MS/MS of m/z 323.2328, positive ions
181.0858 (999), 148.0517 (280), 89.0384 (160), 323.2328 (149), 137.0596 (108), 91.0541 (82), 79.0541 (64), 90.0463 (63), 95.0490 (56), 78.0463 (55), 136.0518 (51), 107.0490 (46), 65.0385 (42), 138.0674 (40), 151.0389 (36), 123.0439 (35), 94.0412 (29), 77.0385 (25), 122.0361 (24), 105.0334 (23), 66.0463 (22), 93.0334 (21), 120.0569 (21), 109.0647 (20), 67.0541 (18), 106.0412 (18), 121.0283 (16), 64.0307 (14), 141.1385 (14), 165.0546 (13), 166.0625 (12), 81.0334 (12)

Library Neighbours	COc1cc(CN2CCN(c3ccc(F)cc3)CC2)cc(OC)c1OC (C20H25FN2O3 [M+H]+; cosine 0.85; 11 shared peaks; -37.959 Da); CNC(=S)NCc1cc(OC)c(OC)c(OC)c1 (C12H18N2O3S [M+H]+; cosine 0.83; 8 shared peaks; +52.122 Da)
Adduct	[M+H]+
Candidate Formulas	C16H32F2N2S (+0.3 ppm), C18H30N2O3 (-0.4 ppm), C11H30N8OS (-2.5 ppm), C12H31N6O2P (+2.8 ppm), C11H27FN8O2 (+4.4 ppm); 7 CHNOPSFCl formulas within 5 ppm
Formula	C18H30N2O3
Diagnostic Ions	107.0490 = hydroxybenzyl; 91.0541 = benzyl/tropylium
Groups	methoxy; tertiary amine; benzene ring; piperazine
Smiles	CCC(C)N1CCN(Cc2cc(OC)c(OC)c(OC)c2)CC1
Instrument	Orbitrap ID-X, MSn scans merged into one pseudo-MS2
Collision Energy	stepped or merged NCE 15/20/30/40/60
